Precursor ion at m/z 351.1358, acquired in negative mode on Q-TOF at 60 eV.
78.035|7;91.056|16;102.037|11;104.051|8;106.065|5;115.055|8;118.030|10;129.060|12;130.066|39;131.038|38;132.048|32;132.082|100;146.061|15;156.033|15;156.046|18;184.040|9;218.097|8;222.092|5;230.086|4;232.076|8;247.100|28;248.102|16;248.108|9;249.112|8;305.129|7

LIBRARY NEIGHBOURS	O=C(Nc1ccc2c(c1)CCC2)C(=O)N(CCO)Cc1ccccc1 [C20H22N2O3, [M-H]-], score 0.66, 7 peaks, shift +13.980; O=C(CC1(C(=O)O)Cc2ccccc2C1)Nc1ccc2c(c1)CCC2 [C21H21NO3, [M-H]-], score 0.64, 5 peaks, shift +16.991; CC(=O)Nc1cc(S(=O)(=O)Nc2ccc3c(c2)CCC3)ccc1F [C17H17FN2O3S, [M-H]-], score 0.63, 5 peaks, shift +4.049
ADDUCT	[M-H]-
FORMULA	C20H20N2O4
FRAGMENTS	156.046 C10H6NO-, 156.033 C9H4N2O-, 146.061 C9H8NO-, 132.082 C9H10N-, 132.048 C8H6NO-, 131.038 C8H5NO-, 130.066 C9H8N-, 91.056 C7H7-
SMILES	C1(c2ccc(NC(=O)c3cccc(C(=O)N(C)C)c3)cc2)CC1C(=O)O
